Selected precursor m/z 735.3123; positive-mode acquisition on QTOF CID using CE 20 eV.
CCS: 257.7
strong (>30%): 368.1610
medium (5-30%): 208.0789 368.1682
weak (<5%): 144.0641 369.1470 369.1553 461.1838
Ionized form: [2M+H]+. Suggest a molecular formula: C20H21N3O4. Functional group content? amide; methoxy; benzene ring; pyridine; furan. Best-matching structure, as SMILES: COCC(=O)N(C)CC(=O)NC(c1cccnc1)c1cc2ccccc2o1.
